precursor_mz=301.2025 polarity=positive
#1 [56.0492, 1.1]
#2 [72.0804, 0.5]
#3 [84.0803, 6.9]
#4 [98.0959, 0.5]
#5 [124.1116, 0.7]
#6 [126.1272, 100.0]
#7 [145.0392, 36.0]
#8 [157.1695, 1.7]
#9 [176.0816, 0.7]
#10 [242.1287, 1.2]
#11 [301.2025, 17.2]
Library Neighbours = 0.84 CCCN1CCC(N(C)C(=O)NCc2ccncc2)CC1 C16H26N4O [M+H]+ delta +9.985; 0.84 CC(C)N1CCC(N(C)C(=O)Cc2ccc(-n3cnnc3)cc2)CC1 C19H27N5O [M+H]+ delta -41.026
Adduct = [M+H]+
Candidate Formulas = C9H26ClFN8 (-0.3 ppm), C17H24N4O (+0.7 ppm), C17H32S2 (+2.3 ppm), C14H25FN4O2 (-3.1 ppm), C15H29N2O2P (-4.8 ppm)
Formula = C17H24N4O
Fragments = 145.0392 C8H5N2O+; 126.1272 C8H16N+; 84.0803 C5H10N+
Groups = amide, tertiary amine, pyridine, piperidine
Smiles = CC(C)N1CCC(N(C)C(=O)c2cnc3[nH]ccc3c2)CC1
Instrument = Orbitrap ID-X
Collision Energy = NCE 30
